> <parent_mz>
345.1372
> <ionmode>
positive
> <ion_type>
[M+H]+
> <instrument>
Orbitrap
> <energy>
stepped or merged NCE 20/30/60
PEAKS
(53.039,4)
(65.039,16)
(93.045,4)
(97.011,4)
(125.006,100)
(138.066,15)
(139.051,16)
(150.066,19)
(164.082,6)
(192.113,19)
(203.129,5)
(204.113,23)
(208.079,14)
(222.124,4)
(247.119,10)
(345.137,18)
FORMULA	C17H20N4O2S
FRAGMENTS	204.113 C11H14N3O+; 150.066 C7H8N3O+; 125.006 C6H5OS+
SMILES	Cc1ccc(C(=O)NC(C)C2CN(C(=O)c3ccc(C)s3)C2)nn1
